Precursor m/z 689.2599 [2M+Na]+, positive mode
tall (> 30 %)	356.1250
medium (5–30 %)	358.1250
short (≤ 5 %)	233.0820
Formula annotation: C16H20ClN5O. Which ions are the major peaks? 356.1250 C16H20ClN5NaO+. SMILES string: Cn1ccc(NC(=O)NC2CCCN(c3ccccc3Cl)C2)n1. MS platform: Bruker timsTOF Pro 2. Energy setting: 20 eV. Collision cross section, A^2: 269.4.
